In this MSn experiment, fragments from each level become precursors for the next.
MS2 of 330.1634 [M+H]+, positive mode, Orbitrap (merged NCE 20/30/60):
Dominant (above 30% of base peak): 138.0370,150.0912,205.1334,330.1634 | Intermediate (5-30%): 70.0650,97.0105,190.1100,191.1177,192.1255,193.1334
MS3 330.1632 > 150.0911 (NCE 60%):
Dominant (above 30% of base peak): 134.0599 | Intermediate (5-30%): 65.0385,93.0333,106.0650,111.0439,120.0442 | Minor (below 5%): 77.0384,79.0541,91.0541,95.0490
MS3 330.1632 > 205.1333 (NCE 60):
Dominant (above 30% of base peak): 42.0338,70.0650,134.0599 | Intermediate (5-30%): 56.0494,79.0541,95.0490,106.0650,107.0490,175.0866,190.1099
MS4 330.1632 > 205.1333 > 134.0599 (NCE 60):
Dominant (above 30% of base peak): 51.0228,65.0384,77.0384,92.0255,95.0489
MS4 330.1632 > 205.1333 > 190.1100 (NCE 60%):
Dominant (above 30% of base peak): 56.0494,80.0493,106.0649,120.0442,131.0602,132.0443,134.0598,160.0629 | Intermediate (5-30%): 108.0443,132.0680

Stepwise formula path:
C18H24N3OS+ -(C9H12N2S)-> C9H12NO+
C18H24N3OS+ -(C6H7NS)-> C12H17N2O+ -(C4H9N)-> C8H8NO+
C18H24N3OS+ -(C6H7NS)-> C12H17N2O+ -(CH3)-> C11H14N2O+
Question: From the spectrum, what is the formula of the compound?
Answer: C18H23N3OS
Question: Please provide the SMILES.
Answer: COc1ccccc1N1CCN(Cc2nc3c(s2)CCC3)CC1
